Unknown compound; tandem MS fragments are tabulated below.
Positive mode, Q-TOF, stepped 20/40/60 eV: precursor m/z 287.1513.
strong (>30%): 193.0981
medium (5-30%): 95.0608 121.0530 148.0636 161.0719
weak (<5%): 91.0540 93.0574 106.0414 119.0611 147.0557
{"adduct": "[M+H]+", "neutral_mass": "286.1430", "precursor_ion": "C15H19N4O2+", "formula": "C15H18N4O2", "rdbe": "9", "groups": "methoxy, aniline nitrogen, benzene ring, pyrazole", "smiles": "COCCc1ccc2oc(NCc3c[nH]nc3C)nc2c1"}
